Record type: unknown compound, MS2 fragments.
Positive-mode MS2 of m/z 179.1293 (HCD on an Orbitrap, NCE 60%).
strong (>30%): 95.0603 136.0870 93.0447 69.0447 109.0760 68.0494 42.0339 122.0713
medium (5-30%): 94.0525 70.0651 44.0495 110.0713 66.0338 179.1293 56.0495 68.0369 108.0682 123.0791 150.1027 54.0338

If [M+H]+ is correct, the neutral compound is 179.1293 - 1.0073 = 178.1220 Da.
Within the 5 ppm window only C9H14N4 is returned (error +1.0 ppm, RDBE 5).
Fragment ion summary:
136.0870 C7H10N3+, loss of C2H5N
122.0713 C6H8N3+, loss of C3H7N
95.0603 C5H7N2+, loss of C4H8N2
93.0447 C5H5N2+, loss of C4H10N2
69.0447 C3H5N2+, loss of C6H10N2
68.0494 C4H6N+, loss of C5H9N3
42.0339 C2H4N+, loss of C7H11N3
Proposed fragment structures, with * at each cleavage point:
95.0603 *c1ccnc(C)n1
93.0447 *c1ccnc(C)n1
68.0494 *CCNCC*
Output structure Cc1nccc(N2CCNCC2)n1, formula C9H14N4.
